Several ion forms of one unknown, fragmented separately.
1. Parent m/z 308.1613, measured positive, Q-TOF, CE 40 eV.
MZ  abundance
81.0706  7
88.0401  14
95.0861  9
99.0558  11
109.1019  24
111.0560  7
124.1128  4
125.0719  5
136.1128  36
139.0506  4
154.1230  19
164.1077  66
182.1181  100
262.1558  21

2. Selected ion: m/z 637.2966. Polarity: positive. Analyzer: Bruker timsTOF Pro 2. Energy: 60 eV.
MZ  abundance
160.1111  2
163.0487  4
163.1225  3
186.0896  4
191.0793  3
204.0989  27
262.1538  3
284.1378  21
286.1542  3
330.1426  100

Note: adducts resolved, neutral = 307.1540 from 308.1613 as [M+H]+; 307.1537 from 637.2966 as [2M+Na]+.
Question: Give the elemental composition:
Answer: C15H21N3O4
Question: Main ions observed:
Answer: from the [M+H]+ precursor, 262.1558 C14H20N3O2+; 182.1181 C10H16NO2+; 164.1077 C10H14NO+; 136.1128 C9H14N+; 109.1019 C8H13+
Question: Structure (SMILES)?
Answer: Cc1cc(NC(=O)CN2C(C(=O)O)CC3CCCCC32)no1
